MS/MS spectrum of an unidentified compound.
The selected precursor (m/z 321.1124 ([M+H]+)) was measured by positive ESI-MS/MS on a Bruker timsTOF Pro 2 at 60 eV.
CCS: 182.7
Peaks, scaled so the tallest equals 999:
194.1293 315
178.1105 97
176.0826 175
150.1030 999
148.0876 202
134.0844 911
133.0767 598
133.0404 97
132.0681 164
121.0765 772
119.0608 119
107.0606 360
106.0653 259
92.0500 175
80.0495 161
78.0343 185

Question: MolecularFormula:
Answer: C15H17ClN4O2
Question: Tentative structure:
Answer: O=C(NCc1ccc(N2CCOCC2)nc1)c1cc(Cl)c[nH]1
Question: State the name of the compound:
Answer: 4-chloro-N-{[6-(morpholin-4-yl)pyridin-3-yl]methyl}-1H-pyrrole-2-carboxamide
